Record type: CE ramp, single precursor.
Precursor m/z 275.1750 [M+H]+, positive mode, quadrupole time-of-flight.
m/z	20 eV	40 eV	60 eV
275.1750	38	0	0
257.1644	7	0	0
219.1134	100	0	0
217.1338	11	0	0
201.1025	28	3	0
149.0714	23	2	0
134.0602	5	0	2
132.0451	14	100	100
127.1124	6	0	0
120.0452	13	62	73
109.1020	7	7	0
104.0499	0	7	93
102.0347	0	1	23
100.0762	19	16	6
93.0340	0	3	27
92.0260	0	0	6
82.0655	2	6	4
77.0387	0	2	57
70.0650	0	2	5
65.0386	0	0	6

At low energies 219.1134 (C12H15N2O2+) dominates the spectrum; 132.0451 (C8H6NO+) does so at high energies.
Formula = C16H22N2O2
Smiles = CC1(C)CC(NCc2nc3ccccc3o2)C(C)(C)O1
